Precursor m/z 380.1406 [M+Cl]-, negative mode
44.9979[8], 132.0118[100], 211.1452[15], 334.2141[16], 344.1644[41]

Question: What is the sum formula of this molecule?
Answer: C15H27N3O4S
Question: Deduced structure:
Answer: CC(C)N1C(=O)CN(C(=O)CC2(C)CCS(=O)(=O)N2)CC1(C)C
Question: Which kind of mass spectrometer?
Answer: Orbitrap ID-X
Question: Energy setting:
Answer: NCE 20
